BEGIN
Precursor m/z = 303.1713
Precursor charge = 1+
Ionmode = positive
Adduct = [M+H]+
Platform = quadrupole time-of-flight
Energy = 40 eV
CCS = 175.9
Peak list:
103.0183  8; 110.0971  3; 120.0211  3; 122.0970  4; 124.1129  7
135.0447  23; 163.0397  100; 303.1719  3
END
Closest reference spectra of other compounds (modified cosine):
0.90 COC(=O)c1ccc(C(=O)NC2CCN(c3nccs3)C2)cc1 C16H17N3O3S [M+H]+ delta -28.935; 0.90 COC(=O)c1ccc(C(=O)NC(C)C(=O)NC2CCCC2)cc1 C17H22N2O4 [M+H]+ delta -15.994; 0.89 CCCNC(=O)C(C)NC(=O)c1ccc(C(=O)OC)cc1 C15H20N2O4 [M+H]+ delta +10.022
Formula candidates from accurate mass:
C17H22N2O3 (+3.2 ppm), C10H19FN8O2 (+8.4 ppm), C12H20F2N6O (-8.7 ppm); 22 CHNOPSFCl formulas within 10 ppm
What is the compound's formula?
C17H22N2O3
Label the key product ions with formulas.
163.0397 C9H7O3+, 135.0447 C8H7O2+, 124.1129 C8H14N+, 122.0970 C8H12N+, 103.0183 C7H3O+
Structure, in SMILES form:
COC(=O)c1ccc(C(=O)NCC2CCN(C3CC3)C2)cc1
Library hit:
methyl 4-{[(1-cyclopropylpyrrolidin-3-yl)methyl]carbamoyl}benzoate
